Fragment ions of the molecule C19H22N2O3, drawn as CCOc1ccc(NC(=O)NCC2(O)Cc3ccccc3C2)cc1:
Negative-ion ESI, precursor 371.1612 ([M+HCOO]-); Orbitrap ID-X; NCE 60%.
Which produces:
41.9980 761 / 44.9977 999 / 105.0704 34 / 107.0370 327 / 162.0916 45
